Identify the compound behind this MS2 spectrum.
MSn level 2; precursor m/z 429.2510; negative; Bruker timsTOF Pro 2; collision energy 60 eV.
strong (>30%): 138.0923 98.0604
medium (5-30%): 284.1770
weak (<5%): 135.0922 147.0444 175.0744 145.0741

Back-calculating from [M+HCOO]-, 429.2510 - 44.9982 yields a neutral mass of 384.2528 Da.
Formula: C22H32N4O2, +0.7 ppm, RDBE 9 (one of 38 candidates at 10 ppm).
Product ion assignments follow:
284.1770 C17H22N3O-, loss of C6H11NO3
138.0923 C8H12NO-, loss of C15H21N3O3
135.0922 C8H11N2-, loss of C15H22N2O4
98.0604 C5H8NO-, loss of C18H25N3O3
The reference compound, c1ncn(C)c1C1CN(C(=O)C(C2CC2)C2CC2)CC1CNC(=O)C1(C)CC1, has the formula C22H32N4O2.
Chiral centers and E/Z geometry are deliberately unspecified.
